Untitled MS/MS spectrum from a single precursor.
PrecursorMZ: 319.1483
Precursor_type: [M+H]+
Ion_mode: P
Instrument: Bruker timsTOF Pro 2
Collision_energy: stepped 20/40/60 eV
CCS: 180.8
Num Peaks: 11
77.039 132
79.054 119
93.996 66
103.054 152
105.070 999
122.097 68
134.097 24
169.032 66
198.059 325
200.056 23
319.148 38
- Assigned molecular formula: C17H22N2O2S
- Functional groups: secondary amine; sulfonamide; benzene ring
- Which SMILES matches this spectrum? CNS(=O)(=O)c1cccc(C(C)NCc2cccc(C)c2)c1
